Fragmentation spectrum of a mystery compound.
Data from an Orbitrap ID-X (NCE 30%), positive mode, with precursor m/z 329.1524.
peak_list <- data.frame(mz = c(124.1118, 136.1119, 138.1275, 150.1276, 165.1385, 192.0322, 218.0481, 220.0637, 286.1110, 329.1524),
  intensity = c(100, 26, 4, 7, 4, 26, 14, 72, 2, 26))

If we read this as [M+H]+, the neutral should be 329.1524 - 1.0073 = 328.1451 Da.
With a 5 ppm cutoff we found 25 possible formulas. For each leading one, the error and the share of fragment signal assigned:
C18H21ClN4 -1.1 ppm, 100%
C15H24N2O4S -1.7 ppm, 100%
C13H18F2N6O2 -2.5 ppm, 100%
Tie-break: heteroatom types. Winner C18H21ClN4 (-1.1 ppm, RDBE 10); runner-up C15H24N2O4S needs more element kinds.
Fragments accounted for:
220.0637 C11H11ClN3+, loss of C7H11N
218.0481 C11H9ClN3+, loss of C7H13N
192.0322 C9H7ClN3+, loss of C9H15N
150.1276 C10H16N+, loss of C8H6ClN3
138.1275 C9H16N+, loss of C9H6ClN3
136.1119 C9H14N+, loss of C9H8ClN3
124.1118 C8H14N+, loss of C10H8ClN3
Substructures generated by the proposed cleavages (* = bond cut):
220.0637 *C1CN(c2cnc3cc(Cl)ccc3n2)C1
218.0481 *C1CN(c2cnc3cc(Cl)ccc3n2)C1
150.1276 *CC(C*)N1CC2CCCC2C1
124.1118 *C(*)N1CC2CCCC2C1
On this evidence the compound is 6-chloro-2-(3-{octahydrocyclopenta[c]pyrrol-2-yl}azetidin-1-yl)quinoxaline (C18H21ClN4), SMILES C1C(N2CC3CCCC3C2)CN1c1cnc2cc(Cl)ccc2n1.
